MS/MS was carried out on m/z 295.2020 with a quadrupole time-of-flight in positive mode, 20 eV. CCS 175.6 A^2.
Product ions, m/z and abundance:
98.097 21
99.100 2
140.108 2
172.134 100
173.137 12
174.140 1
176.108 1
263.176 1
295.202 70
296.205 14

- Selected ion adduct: [M+H]+
- Neutral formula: C16H26N2O3
- Elucidated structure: COCC(O)CN1CCC(Nc2cccc(OC)c2)CC1
